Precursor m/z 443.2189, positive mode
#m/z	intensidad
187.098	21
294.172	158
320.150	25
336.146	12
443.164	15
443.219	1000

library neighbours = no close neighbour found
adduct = [M+H]+
neutral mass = 442.2117
formula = C25H26N6O2
precursor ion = C25H27N6O2+
fragments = 294.172 C17H20N5+
class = Benzenoids / Benzene and substituted derivatives
smiles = c1ccc2c(n1)N=C(NCc1ccccc1)C1(CCN(C(=O)Nc3ccc(OC)cc3)C1)N2
instrument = Orbitrap ID-X
collision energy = NCE 20%
